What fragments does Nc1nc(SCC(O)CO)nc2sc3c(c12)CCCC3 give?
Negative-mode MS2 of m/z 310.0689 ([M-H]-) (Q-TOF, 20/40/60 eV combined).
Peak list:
strong (>30%): 150.0385 220.0553 236.0327 292.0593 310.0694
medium (5-30%): 174.0121 176.0418 177.0486 202.0449 250.0480
weak (<5%): 204.0610 222.0173
Collision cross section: 171.7
